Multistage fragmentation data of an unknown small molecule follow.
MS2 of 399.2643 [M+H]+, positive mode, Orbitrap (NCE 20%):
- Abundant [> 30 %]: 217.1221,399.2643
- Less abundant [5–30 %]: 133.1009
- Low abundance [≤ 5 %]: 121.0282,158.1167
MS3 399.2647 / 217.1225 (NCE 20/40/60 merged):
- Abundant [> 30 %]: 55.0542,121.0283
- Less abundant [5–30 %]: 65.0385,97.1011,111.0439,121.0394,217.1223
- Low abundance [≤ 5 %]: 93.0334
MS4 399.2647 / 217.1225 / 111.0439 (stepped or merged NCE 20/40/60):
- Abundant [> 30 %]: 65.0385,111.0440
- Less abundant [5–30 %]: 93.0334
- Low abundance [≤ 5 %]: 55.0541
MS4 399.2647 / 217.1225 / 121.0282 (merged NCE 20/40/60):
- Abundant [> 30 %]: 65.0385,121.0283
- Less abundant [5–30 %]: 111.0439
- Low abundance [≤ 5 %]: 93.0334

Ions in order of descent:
C24H35N2O3+, minus C10H18N2O gives C14H17O2+, minus C8H10 gives C6H7O2+
C24H35N2O3+, minus C10H18N2O gives C14H17O2+, minus C7H12 gives C7H5O2+
formula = C24H34N2O3
smiles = O=C(c1ccc(OCC2CCCCC2)cc1)N1CC2(CCNCC2)C2COCC21
